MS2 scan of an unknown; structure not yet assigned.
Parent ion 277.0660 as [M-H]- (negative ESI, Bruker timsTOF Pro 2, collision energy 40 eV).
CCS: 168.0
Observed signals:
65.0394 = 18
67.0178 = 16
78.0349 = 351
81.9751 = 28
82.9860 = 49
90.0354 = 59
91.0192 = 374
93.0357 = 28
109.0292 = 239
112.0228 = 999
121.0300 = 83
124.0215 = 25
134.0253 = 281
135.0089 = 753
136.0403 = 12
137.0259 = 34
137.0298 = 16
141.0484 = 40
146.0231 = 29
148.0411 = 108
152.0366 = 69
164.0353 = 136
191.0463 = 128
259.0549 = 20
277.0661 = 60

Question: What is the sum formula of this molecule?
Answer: C13H14N2O3S
Question: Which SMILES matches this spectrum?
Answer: CCc1cnc(CNC(=O)c2ccc(O)cc2O)s1
Question: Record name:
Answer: N-[(5-ethyl-1,3-thiazol-2-yl)methyl]-2,4-dihydroxybenzamide
